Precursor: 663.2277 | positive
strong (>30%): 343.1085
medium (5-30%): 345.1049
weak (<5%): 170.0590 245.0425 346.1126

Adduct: [2M+Na]+
Formula: C16H20N2O3S
Rdbe: 8
Instrument: Bruker timsTOF Pro 2
Collision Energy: 40 eV
Ccs: 252.3
